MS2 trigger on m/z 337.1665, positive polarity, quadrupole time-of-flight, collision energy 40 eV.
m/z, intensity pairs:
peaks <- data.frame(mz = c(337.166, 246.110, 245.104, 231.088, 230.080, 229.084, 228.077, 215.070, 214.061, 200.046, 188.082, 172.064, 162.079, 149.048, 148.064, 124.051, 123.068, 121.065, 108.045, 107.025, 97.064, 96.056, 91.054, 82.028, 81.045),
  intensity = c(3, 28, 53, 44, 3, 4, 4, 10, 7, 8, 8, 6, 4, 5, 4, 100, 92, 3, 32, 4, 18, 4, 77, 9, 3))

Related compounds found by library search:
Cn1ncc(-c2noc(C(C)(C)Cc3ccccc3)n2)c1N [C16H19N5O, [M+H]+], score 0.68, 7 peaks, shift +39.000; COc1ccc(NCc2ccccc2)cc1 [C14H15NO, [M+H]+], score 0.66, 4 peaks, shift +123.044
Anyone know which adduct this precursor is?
[M+H]+
Which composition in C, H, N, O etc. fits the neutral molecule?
C19H20N4O2
Elemental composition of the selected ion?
C19H21N4O2+
Annotated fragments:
245.104 C12H13N4O2+; 231.088 C11H11N4O2+; 124.051 C5H6N3O+; 123.068 C5H7N4+; 91.054 C7H7+
Are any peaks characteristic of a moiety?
91.054 = benzyl/tropylium
Notes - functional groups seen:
amide, methoxy, benzene ring, pyrazole
SMILES:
c1cc(N(Cc2ccccc2)C(=O)c2cnn(C)c2N)ccc1OC
